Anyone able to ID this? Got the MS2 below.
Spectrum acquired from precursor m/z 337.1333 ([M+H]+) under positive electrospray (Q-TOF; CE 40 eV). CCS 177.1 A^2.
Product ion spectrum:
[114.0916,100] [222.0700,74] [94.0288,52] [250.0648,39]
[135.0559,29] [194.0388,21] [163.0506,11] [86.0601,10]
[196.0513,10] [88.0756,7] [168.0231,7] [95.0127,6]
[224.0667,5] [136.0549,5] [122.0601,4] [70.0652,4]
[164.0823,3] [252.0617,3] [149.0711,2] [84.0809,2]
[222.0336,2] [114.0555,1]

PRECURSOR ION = C15H21N4O3S+
FRAGMENTS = 222.0700 C10H12N3OS+; 114.0916 C6H12NO+; 94.0288 C5H4NO+
FORMULA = C15H20N4O3S
RDBE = 8
SMILES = CCn1c(SC(C)C(=O)N2CCOCC2)nnc1-c1ccco1
